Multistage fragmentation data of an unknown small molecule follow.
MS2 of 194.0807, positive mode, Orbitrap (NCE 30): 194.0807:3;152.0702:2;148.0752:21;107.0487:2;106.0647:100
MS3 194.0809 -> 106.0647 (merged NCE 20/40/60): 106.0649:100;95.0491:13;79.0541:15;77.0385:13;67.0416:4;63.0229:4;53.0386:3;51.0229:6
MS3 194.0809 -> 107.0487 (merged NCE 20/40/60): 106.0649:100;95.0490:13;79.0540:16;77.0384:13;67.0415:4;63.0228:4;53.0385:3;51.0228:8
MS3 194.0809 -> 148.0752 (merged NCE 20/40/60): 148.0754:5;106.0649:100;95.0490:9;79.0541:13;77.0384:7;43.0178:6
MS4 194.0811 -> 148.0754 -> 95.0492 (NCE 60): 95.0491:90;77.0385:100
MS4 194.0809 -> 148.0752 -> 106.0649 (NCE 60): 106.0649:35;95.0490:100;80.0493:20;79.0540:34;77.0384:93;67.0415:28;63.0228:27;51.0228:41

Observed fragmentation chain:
C10H12NO3+ -(C3H4O3)-> C7H8N+
C10H12NO3+ -(C3H5NO2)-> C7H7O+
C10H12NO3+ -(CH2O2)-> C9H10NO+ -(C3H3N)-> C6H7O+
C10H12NO3+ -(CH2O2)-> C9H10NO+ -(C2H2O)-> C7H8N+
{"adduct": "[M+H]+", "formula": "C10H11NO3", "class": "Benzenoids > Benzene and substituted derivatives", "name": "actarit", "smiles": "CC(=O)Nc1ccc(CC(=O)O)cc1"}
